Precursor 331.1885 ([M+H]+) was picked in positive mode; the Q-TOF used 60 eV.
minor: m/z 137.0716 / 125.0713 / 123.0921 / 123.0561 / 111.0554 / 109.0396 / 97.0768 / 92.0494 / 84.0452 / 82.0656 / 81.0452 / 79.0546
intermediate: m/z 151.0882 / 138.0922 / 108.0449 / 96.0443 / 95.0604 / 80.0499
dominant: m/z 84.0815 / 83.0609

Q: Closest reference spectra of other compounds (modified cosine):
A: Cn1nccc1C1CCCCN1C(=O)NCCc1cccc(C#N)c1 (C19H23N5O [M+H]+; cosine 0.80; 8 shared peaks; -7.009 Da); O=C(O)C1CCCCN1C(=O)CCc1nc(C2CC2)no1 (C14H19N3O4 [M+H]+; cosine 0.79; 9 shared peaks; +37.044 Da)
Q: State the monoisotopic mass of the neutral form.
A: 330.1804
Q: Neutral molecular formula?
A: C16H22N6O2
Q: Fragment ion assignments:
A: 108.0449 C6H6NO+, 84.0815 C5H10N+, 83.0609 C4H7N2+
Q: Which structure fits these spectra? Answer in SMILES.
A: O=C(CCCc1nc(C2CC2)no1)N1CCCC(n2cncn2)C1
